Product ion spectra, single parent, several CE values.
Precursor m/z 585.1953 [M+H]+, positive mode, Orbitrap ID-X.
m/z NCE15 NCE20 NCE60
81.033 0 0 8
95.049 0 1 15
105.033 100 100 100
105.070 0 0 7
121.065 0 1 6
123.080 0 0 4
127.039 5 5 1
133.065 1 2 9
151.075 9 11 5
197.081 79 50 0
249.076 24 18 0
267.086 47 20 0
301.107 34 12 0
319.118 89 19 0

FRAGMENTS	319.118 C17H19O6+, 301.107 C17H17O5+, 267.086 C13H15O6+, 249.076 C13H13O5+, 197.081 C10H13O4+, 151.075 C9H11O2+, 105.033 C7H5O+, 95.049 C6H7O+
FORMULA	C30H32O12
CLASS	Lipids and lipid-like molecules > Prenol lipids
NAME	Benzoylalbiflorin
SMILES	CC12CC(O)C3CC1(OC1OC(COC(=O)c4ccccc4)C(O)C(O)C1O)C3(COC(=O)c1ccccc1)C(=O)O2
REPORTED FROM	Paeonia lactiflora, Paeonia veitchii and 1 more
